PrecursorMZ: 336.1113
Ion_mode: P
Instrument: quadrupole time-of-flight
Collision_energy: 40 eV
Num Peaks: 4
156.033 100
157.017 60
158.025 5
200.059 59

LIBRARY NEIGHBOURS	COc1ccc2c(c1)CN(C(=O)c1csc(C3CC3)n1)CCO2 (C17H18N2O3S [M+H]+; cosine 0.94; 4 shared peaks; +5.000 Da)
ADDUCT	[M+H]+
CANDIDATE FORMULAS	C16H18ClN3O3 (+1.1 ppm), C12H22ClF3NO2P (+3.4 ppm), C11H19Cl2N7O (+3.6 ppm), C9H15ClFN9O2 (+5.7 ppm), C19H14FN3O2 (-8.9 ppm); 72 CHNOPSFCl formulas within 10 ppm
FORMULA	C16H18ClN3O3
GROUPS	amide; methoxy; benzene ring; pyrazole; aryl chloride
SMILES	COc1ccc2c(c1)CN(C(=O)c1nn(C)c(C)c1Cl)CCO2
